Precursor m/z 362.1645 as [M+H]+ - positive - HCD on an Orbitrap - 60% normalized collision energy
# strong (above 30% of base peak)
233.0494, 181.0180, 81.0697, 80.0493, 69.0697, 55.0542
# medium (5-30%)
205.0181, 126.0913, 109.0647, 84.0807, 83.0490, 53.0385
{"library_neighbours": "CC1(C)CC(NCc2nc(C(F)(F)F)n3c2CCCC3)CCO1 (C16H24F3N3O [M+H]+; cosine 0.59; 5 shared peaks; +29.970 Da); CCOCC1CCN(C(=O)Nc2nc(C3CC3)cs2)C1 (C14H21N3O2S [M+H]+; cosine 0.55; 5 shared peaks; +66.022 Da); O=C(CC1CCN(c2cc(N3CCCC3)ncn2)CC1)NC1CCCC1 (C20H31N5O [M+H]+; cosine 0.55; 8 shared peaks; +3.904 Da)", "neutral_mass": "361.1572", "formula": "C17H23N5O2S", "fragments": "233.0494 C10H9N4OS+; 205.0181 C8H5N4OS+; 181.0180 C6H5N4OS+; 83.0490 C5H7O+; 81.0697 C6H9+; 80.0493 C5H6N+; 69.0697 C5H9+; 55.0542 C4H7+", "groups": "amide, piperidine", "smiles": "O=C(CC1CCN(c2nnc(-c3ccon3)s2)CC1)NC1CCCC1", "name": "N-cyclopentyl-2-{1-[5-(1,2-oxazol-3-yl)-1,3,4-thiadiazol-2-yl]piperidin-4-yl}acetamide"}
